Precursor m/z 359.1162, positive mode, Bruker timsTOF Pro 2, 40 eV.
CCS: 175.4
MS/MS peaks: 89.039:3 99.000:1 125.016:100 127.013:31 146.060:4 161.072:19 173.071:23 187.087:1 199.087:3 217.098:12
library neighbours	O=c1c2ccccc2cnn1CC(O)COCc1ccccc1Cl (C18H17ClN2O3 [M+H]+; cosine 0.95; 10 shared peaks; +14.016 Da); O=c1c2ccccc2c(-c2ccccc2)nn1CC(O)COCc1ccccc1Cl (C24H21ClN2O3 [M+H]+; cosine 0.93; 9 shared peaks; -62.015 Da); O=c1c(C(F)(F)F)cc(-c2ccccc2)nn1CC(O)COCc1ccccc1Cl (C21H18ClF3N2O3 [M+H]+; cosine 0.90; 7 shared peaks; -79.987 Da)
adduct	[M+H]+
formula	C19H19ClN2O3
smiles	Cc1nn(CC(O)COCc2ccccc2Cl)c(=O)c2ccccc12
